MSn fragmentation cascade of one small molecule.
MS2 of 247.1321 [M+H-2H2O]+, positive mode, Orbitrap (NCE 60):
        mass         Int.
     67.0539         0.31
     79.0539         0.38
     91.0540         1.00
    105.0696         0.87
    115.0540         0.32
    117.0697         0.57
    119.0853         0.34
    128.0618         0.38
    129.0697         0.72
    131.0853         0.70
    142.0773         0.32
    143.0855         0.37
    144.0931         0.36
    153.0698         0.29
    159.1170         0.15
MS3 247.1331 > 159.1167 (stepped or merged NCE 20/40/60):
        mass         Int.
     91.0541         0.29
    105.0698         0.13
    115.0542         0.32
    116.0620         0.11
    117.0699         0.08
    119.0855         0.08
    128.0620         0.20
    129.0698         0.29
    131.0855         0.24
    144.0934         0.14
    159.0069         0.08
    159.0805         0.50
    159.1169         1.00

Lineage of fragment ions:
C15H19O3+ -(C3H4O3)-> C12H15+
formula: C15H22O5
class: Terpene lactones
smiles: C=C1C(=O)OC2C1CCC(C)C(CCC(=O)O)C2(C)O
